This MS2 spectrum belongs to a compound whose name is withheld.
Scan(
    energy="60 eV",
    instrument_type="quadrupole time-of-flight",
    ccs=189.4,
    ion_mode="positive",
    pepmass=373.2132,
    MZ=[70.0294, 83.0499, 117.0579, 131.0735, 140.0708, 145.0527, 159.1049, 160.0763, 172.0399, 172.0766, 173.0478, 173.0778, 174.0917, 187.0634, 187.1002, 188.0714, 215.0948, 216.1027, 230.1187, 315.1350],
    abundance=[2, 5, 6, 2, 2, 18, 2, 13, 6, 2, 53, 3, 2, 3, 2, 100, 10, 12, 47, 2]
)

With [M+H]+ as the ion type, we get M = 373.2132 - 1.0073 = 372.2059.
Q: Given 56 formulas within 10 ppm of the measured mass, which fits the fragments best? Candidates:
C12H30FN6O4P +2.4 ppm, 61%
C21H28N2O4 +2.7 ppm, 98%
C15H29N6O3P +5.5 ppm, 38%
C14H25FN8O3 +6.9 ppm, 40%
C16H26F2N6O2 -7.0 ppm, 40%
The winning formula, C21H28N2O4, shows a +2.7 ppm deviation and RDBE 9.
Can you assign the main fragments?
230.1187 C14H16NO2+, loss of C7H13NO2
216.1027 C13H14NO2+, loss of C8H15NO2
215.0948 C13H13NO2+, loss of C8H16NO2
188.0714 C11H10NO2+, loss of C10H19NO2
160.0763 C10H10NO+, loss of C11H19NO3
Here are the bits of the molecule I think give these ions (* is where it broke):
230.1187 *C(=O)c1c(C)n(CCC)c2ccc(OC)cc12
188.0714 *C(=O)c1c(C)n(*)c2ccc(OC)cc12
160.0763 *c1c(C)n(*)c2ccc(OC)cc12
Compound: 6-(5-methoxy-2-methyl-1-propyl-1H-indole-3-carbonyl)-2,9-dioxa-6-azaspiro[4.5]decane. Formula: C21H28N2O4. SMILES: CCCn1c(C)c(C(=O)N2CCOCC23CCOC3)c2cc(OC)ccc21.
